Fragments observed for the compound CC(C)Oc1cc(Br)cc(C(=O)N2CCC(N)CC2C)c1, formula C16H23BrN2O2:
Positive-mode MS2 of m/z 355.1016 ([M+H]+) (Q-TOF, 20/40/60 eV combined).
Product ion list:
strong (>30%): 142.950 170.945 198.940 240.987 355.103
medium (5-30%): 338.076
weak (<5%): 116.935 296.029
